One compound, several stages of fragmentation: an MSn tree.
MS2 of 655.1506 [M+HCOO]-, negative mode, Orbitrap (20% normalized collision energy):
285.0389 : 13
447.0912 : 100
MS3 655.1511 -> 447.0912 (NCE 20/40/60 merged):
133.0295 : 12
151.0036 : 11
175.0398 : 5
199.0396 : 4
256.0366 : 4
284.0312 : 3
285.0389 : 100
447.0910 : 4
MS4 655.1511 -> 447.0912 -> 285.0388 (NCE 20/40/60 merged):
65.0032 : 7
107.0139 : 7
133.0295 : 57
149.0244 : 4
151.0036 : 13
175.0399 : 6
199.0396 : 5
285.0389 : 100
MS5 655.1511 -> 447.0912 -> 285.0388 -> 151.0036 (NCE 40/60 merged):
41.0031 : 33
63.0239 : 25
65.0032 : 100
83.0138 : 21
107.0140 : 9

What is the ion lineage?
C28H31O18- -(C7H12O7)-> C21H19O11- -(C6H10O5)-> C15H9O6-
Give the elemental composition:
C27H30O16
Identity:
Luteolin 3',4'-di-O-beta-D-glucopyranoside
Tentative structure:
O=c1cc(-c2ccc(OC3OC(CO)C(O)C(O)C3O)c(OC3OC(CO)C(O)C(O)C3O)c2)oc2cc(O)cc(O)c12
